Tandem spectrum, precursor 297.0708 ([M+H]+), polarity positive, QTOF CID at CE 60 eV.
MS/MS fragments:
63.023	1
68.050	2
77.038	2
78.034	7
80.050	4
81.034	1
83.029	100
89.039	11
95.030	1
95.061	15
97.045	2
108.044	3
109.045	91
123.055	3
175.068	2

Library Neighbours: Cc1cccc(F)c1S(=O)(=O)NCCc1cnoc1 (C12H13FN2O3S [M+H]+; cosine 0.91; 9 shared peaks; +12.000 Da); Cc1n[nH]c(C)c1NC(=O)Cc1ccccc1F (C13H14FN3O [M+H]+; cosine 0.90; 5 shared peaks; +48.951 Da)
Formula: C13H13FN2O3S
Fragments: 109.045 C7H6F+; 95.061 C5H7N2+; 89.039 C7H5+
Smiles: Cc1ccc(S(=O)(=O)Nc2nocc2C2CC2)cc1F
